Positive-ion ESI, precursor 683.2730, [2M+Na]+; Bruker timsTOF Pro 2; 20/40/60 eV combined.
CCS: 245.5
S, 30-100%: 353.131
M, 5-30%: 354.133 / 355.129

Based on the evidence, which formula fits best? C15H23FN2O3S
Does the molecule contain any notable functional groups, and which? amide, sulfonamide, benzene ring, aryl fluoride
SMILES: CCN(CC)S(=O)(=O)CC(=O)NC(C)(C)c1cccc(F)c1
